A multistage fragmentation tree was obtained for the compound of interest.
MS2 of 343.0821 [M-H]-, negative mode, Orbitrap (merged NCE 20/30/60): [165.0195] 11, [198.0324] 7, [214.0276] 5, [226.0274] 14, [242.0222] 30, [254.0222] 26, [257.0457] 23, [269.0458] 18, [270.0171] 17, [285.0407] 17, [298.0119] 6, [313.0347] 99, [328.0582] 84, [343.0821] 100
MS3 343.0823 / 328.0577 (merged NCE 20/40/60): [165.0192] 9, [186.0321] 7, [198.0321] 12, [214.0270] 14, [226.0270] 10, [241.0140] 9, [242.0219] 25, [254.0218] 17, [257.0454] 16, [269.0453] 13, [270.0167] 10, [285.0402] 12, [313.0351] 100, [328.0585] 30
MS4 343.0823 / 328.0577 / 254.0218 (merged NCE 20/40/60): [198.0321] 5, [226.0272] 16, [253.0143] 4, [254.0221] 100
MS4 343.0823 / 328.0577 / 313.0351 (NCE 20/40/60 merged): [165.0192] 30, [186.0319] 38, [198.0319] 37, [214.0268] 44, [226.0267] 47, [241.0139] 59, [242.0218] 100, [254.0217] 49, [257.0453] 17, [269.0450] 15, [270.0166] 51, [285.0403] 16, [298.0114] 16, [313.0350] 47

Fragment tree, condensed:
C18H15O7-, minus CH3 gives C17H12O7-, minus CH3 gives C16H9O7-
Question: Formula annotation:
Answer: C18H16O7
Question: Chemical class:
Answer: Flavonoids
Question: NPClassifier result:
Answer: Shikimates and Phenylpropanoids; Flavonoids; Flavonols
Question: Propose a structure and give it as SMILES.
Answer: c1(OC)c(-c2ccc(OC)c(O)c2)oc2cc(OC)cc(O)c2c1=O
Question: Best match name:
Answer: Ayanin
